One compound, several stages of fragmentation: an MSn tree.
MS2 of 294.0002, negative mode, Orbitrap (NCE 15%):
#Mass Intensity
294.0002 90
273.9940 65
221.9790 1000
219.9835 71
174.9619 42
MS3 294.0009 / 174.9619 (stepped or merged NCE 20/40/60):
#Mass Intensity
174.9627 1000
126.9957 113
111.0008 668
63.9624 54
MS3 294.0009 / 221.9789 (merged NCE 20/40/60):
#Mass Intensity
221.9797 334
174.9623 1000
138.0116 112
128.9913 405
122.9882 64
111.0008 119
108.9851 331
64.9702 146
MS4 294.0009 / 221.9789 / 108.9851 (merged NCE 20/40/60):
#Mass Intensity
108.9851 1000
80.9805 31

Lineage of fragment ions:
C10H10ClFNO4S-, minus C4H6FNO2 gives C6H4ClO2S-
C10H10ClFNO4S-, minus FH5O3 gives C10H5ClNOS-, minus C4H3NOS gives C6H2Cl-
ADDUCT	[M-H]-
FORMULA	C10H11ClFNO4S
SMILES	CN(CCC(=O)O)S(=O)(=O)c1ccc(Cl)cc1F
